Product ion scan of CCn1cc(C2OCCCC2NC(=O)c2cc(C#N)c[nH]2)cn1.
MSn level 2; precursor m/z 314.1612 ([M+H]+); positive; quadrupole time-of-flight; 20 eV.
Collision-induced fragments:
97.076 3% C5H9N2+ | 100.077 12% C5H10NO+ | 109.077 3% C6H9N2+ | 179.119 100% C10H15N2O+ | 196.145 7% C10H18N3O+ | 218.093 7% C11H12N3O2+ | 314.161 5% C16H20N5O2+
Collision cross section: 182.9
